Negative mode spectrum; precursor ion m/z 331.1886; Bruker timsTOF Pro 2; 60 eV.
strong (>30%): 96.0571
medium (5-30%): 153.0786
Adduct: [M-H]-
Candidate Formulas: C16H24N6O2 (-0.6 ppm), C21H26F2O (+2.1 ppm), C17H33O2PS (+6.0 ppm), C14H23F3N6 (+6.8 ppm); 24 CHNOPSFCl formulas within 10 ppm
Formula: C16H24N6O2
Fragments: 153.0786 C6H9N4O-; 96.0571 C4H6N3-
Smiles: Cc1cc(NC(=O)CNC(=O)NC2CCCCC2)n(CCC#N)n1
Name: N-[1-(2-cyanoethyl)-3-methyl-1H-pyrazol-5-yl]-2-[(cyclohexylcarbamoyl)amino]acetamide
